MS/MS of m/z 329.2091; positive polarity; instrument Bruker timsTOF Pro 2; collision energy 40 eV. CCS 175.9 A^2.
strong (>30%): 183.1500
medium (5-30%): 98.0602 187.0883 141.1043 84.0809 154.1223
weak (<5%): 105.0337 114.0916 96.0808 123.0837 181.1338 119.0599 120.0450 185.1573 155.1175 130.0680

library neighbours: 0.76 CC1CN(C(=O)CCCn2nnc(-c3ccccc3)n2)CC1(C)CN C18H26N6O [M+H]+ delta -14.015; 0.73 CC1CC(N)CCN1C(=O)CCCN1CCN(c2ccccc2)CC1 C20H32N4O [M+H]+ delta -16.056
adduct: [M+H]+
candidate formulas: C14H25FN6O2 (-1.5 ppm), C17H24N6O (+2.0 ppm), C14H30F2N2O2S (+6.8 ppm); 25 CHNOPSFCl formulas within 10 ppm
formula: C17H24N6O
fragments: 183.1500 C10H19N2O+, 141.1043 C7H13N2O+, 120.0450 C7H6NO+, 114.0916 C6H12NO+, 105.0337 C7H5O+, 98.0602 C5H8NO+, 96.0808 C6H10N+, 84.0809 C5H10N+
smiles: CC1CC(N)CCN1C(=O)CCCn1nnc(-c2ccccc2)n1
name: 1-(4-amino-2-methylpiperidin-1-yl)-4-(5-phenyl-2H-1,2,3,4-tetrazol-2-yl)butan-1-one
